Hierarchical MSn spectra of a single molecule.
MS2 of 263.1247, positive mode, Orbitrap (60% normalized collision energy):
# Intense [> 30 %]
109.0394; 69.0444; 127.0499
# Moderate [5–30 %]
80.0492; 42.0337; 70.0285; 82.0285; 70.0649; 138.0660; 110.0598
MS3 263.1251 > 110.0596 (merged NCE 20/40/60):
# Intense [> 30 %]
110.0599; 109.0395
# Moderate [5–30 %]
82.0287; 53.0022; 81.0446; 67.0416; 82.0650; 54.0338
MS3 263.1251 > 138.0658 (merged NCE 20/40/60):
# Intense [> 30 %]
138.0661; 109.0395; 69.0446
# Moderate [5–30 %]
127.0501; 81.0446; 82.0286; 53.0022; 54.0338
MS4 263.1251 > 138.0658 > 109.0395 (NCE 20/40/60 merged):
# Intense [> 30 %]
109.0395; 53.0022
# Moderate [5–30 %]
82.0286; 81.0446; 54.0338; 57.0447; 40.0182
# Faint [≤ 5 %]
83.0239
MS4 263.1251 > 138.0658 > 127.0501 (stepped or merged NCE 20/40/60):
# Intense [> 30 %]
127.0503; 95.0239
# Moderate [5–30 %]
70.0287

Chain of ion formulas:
C11H15N6O2+ -(C5H7N3O)-> C6H8N3O+ -(CH3N)-> C5H5N2O+
What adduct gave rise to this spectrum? [M+H]+
Molecular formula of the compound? C11H14N6O2
Structure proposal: c1(OC)ccnc(N2CC(O)(c3cnnn3C)C2)n1
